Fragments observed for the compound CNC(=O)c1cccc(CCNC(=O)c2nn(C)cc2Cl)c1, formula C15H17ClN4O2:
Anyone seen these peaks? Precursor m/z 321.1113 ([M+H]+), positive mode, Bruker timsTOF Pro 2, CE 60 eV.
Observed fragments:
tall (30-100%):
77.0386, 103.0545, 143.0013
medium (5-30%):
80.0371, 131.0496
short (0-5%):
73.9792, 87.9951, 90.0468, 91.0542, 102.0467, 105.0699, 115.0547, 118.0654, 144.0796, 171.0926
